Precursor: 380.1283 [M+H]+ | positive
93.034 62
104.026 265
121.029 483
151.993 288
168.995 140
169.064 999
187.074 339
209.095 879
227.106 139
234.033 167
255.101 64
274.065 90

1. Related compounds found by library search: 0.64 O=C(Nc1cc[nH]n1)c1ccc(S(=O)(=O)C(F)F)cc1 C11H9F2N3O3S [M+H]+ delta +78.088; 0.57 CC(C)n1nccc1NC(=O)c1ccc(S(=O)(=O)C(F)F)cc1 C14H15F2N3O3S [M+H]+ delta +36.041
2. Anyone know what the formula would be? C17H21N3O5S
3. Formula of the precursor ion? C17H22N3O5S+
4. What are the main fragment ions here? 274.065 C13H12N3O2S+; 234.033 C10H8N3O2S+; 168.995 C7H5O3S+
5. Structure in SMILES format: CC(C)S(=O)(=O)c1ccc(C(=O)Nc2ccn(C(C)(C)C(=O)O)n2)cc1
6. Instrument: Bruker timsTOF Pro 2
7. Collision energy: 60 eV
8. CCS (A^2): 198.9
